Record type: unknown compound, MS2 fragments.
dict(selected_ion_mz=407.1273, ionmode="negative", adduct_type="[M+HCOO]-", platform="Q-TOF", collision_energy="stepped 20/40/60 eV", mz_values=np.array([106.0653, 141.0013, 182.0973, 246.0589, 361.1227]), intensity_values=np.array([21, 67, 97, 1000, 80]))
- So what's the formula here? C18H22N2O4S
- Annotation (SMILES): Cc1ccc(N(CCC(=O)NCCO)S(=O)(=O)c2ccccc2)cc1
